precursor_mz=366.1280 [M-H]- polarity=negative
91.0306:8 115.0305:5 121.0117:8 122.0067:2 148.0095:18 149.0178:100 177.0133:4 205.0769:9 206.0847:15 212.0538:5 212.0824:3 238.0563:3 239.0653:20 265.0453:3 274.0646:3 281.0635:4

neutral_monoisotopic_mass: 367.1354
Possible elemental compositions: C11H25Cl2F2N5O2 (-0.2 ppm), C20H21N3O2S (-0.5 ppm), C14H26ClN3O4S (+5.5 ppm), C17H23Cl2N5 (+6.1 ppm); 86 CHNOPSFCl formulas within 10 ppm
So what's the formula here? C20H21N3O2S
What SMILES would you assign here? O=C(c1ccc(-c2cc[nH]n2)s1)N(Cc1ccccc1)CC1(CO)CC1
Instrument: Bruker timsTOF Pro 2
CE: 40 eV
CCS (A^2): 196.8
